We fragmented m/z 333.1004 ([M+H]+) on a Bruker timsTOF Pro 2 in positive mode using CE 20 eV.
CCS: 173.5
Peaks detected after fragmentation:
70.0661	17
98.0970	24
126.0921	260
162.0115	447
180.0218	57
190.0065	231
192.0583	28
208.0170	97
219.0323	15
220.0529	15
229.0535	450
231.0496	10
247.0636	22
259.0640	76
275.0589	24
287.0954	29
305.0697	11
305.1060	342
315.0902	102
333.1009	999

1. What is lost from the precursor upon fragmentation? CO (carbon monoxide) to 305.1060
2. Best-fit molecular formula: C17H17ClN2O3
3. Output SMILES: CC(CN(C(=O)c1ccc2ccc(Cl)cc2n1)C1CC1)C(=O)O
